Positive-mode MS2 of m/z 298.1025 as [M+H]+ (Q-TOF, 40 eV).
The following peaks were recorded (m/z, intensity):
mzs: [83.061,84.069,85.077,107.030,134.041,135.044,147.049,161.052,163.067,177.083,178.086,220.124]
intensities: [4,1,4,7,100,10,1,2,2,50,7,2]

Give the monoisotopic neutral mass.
297.0947
Identify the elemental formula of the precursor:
C13H17FN3O2S+
Annotate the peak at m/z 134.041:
C8H5FN+
Which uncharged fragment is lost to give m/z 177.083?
C3H7NO2S
Which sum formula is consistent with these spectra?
C13H16FN3O2S
Predicted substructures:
tertiary amine; nitrile; sulfonamide; benzene ring; piperazine; aryl fluoride
What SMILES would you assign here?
CS(=O)(=O)N1CCN(Cc2ccc(C#N)cc2F)CC1
